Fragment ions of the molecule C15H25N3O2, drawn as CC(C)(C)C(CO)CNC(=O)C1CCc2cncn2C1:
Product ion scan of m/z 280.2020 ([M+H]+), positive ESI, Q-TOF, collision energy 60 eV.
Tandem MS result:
strong (>30%): 81.0459 [C4H5N2+] 121.0770 [C7H9N2+] 206.1295 [C11H16N3O+]
medium (5-30%): 77.0394 80.0503 [C5H6N+] 94.0660 [C6H8N+] 95.0611 [C5H7N2+] 104.0503 [C7H6N+] 106.0533 [C6H6N2+] 107.0614 [C6H7N2+] 109.0767 [C6H9N2+] 119.0612 [C7H7N2+] 137.0717 [C7H9N2O+] 149.0715 [C8H9N2O+]
weak (<5%): 92.0501 [C6H6N+] 93.0579 [C6H7N+] 120.0687 [C7H8N2+] 123.0914 [C7H11N2+] 148.0874 [C8H10N3+] 188.1190 [C11H14N3+]
CCS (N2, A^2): 174.3
